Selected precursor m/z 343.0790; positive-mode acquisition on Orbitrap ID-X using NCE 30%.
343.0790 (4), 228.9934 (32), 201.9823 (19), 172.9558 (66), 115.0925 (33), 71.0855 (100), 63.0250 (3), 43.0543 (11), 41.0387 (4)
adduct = [M+H-H2O]+
formula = C14H19BCl2N2O4
precursor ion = C14H18BCl2N2O3+
name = Ixazomib
smiles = CC(C)CC(NC(=O)CNC(=O)c1cc(Cl)ccc1Cl)B(O)O
